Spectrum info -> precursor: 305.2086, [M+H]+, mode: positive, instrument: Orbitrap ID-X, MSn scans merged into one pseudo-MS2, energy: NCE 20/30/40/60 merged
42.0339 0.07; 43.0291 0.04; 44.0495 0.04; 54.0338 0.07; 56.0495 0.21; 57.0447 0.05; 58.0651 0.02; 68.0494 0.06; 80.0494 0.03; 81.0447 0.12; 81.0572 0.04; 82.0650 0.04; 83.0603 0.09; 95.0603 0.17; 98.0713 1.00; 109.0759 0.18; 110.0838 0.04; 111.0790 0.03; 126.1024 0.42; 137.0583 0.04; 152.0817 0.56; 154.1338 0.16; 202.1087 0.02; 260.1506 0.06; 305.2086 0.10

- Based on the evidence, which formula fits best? C15H24N6O
- What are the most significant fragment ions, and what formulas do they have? 152.0817 C7H10N3O+, 126.1024 C6H12N3+, 109.0759 C6H9N2+, 98.0713 C4H8N3+, 95.0603 C5H7N2+
- What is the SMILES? CCC(C)n1nc(NC(=O)Nc2c(C)nn(C)c2C)cc1C
